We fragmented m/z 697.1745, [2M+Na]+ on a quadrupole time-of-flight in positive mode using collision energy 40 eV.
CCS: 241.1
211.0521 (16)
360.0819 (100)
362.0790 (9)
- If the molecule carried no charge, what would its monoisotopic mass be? 337.0919
- Empirical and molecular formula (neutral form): C15H19N3O2S2
- Degrees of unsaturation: 8
- Structure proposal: CC(C)NC(=O)CNC(=O)CSCc1nc2ccccc2s1
